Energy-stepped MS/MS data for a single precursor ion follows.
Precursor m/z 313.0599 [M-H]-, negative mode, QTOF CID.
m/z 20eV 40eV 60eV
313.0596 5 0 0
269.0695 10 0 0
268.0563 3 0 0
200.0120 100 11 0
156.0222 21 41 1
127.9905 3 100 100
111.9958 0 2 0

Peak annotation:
269.0695 C12H14ClN2O3-; 156.0222 C7H7ClNO-; 127.9905 C5H3ClNO-
Which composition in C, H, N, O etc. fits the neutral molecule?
C13H15ClN2O5
Annotation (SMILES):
CCOc1ncc(C(=O)N2CCOCC2C(=O)O)cc1Cl
Which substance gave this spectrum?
4-(5-chloro-6-ethoxypyridine-3-carbonyl)morpholine-3-carboxylic acid
